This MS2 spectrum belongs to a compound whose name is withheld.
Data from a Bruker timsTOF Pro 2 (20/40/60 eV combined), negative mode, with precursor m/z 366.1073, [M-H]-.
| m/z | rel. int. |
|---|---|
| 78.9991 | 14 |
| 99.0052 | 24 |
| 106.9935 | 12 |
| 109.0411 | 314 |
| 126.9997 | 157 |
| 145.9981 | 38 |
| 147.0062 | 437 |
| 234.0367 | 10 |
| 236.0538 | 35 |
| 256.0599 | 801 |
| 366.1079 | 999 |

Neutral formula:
C17H16F3N3O3
Suggested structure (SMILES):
O=C(NC1(c2noc(C3CC3)n2)CCCC1)c1cc(F)c(F)c(O)c1F
